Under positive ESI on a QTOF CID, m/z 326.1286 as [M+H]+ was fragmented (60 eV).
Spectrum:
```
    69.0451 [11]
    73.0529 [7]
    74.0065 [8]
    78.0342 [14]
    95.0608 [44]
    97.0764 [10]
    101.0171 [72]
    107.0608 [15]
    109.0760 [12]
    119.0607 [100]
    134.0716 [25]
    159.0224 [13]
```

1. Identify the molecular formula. C13H19N5O3S
2. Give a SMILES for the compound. COC1CC(c2ncc[nH]2)N(S(=O)(=O)c2cn(C)c(C)n2)C1
